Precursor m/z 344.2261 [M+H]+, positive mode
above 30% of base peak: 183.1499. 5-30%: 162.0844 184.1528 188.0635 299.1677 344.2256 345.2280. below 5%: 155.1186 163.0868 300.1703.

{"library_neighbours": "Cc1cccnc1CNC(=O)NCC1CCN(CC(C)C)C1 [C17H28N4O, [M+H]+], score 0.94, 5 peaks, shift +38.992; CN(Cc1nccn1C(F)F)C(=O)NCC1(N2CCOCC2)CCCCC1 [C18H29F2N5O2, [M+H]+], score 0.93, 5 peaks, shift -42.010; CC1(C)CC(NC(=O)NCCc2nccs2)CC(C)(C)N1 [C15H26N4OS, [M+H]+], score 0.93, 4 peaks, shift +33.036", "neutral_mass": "343.2184", "candidate_formulas": "C18H31ClFN3 (-0.7 ppm), C16H27F2N5O (+1.3 ppm), C13H31F2N5OS (-8.5 ppm), C16H32F3NOS (+9.2 ppm), C14H29N7OS (+9.9 ppm); 17 CHNOPSFCl formulas within 10 ppm", "formula": "C16H27F2N5O", "precursor_ion": "C16H28F2N5O+", "fragments": "299.1677 C14H21F2N4O+, 183.1499 C10H19N2O+, 162.0844 C6H10F2N3+", "smiles": "CN(C)C1(CNC(=O)NCCc2nccn2C(F)F)CCCCC1", "instrument": "Bruker timsTOF Pro 2", "collision_energy": "20 eV", "ccs": "179.3"}
